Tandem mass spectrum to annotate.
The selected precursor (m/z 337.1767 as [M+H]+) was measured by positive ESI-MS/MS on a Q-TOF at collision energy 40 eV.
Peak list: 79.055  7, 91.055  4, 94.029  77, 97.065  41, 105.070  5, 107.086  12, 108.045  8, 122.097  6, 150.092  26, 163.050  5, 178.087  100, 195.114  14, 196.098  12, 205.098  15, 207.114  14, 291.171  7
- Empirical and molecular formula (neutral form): C17H24N2O5
- Top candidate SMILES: CC(C)Cc1cc(C(=O)NC(C(=O)O)C2CCCOC2)cc(O)n1
